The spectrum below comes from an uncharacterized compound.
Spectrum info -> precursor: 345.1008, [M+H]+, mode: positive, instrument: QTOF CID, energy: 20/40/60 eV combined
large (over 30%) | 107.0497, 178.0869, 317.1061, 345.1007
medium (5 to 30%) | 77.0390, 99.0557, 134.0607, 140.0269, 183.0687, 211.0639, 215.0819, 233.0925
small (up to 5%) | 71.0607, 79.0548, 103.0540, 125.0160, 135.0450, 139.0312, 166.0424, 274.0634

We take [M+H]+, so the intact neutral weighs 345.1008 - 1.0073 = 344.0935 Da.
Formula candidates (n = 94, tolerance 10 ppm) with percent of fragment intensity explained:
C13H14F2N4O5 +0.9 ppm, 100%
C18H17ClN2O3 +2.2 ppm, 100%
C16H16N4O3S -2.3 ppm, 100%
Although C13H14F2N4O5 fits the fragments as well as C18H17ClN2O3 does, the formula is C18H17ClN2O3 (+2.2 ppm, RDBE 11).
Fragment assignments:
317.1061 C17H18ClN2O2+, loss of carbon monoxide (CO)
233.0925 C12H13N2O3+, loss of C6H5Cl
211.0639 C10H12ClN2O+, loss of C8H6O2
183.0687 C9H12ClN2+, loss of C9H6O3
178.0869 C10H12NO2+, loss of C8H6ClNO
140.0269 C7H7ClN+, loss of C11H11NO3
107.0497 C7H7O+, loss of C11H11ClN2O2
99.0557 C4H7N2O+, loss of C14H11ClO2
77.0390 C6H5+, loss of C12H13ClN2O3; phenyl
Observed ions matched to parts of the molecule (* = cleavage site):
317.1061 *NCCN(C(=O)Cc1cccc(O)c1)C(*)c1ccccc1Cl
233.0925 *C1C(=O)NCCN1C(=O)Cc1cccc(O)c1
211.0639 *N1CCNC(=O)C1c1ccccc1Cl
178.0869 *CCN(*)C(=O)Cc1cccc(O)c1
Record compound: 3-(2-chlorophenyl)-4-[2-(3-hydroxyphenyl)acetyl]piperazin-2-one [C18H17ClN2O3] O=C1NCCN(C(=O)Cc2cccc(O)c2)C1c1ccccc1Cl
